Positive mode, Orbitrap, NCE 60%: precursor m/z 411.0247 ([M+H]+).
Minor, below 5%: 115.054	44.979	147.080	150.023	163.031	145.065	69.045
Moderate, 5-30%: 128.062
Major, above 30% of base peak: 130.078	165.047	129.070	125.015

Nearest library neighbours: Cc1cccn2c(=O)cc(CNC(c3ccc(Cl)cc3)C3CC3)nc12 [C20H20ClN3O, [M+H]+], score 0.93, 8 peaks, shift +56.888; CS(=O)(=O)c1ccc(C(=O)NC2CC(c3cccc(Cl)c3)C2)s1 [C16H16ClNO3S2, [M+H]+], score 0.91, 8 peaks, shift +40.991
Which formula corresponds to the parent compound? C19H17Cl3N2S
Fragmentation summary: 165.047 C10H10Cl+, 130.078 C10H10+, 129.070 C10H9+, 128.062 C10H8+, 125.015 C7H6Cl+, 115.054 C9H7+
List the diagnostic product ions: 125.015 = chlorobenzyl
Chemical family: Phenylbutylamines
SMILES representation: Clc1ccc(CCC(Cn2ccnc2)Sc2c(Cl)cccc2Cl)cc1
Q: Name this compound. Butoconazole
